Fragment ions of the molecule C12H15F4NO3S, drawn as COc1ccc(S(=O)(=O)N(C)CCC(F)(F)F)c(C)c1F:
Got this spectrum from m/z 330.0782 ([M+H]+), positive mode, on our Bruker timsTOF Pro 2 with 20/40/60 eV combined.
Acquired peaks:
(203.0180,1.00) C8H8FO3S+; (167.0623,0.10); (155.0510,0.25); (139.0562,0.77); (124.0325,0.14); (109.0453,0.28) C7H6F+; (96.0374,0.20) C6H5F+; (83.0296,0.08)
Collision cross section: 159.9
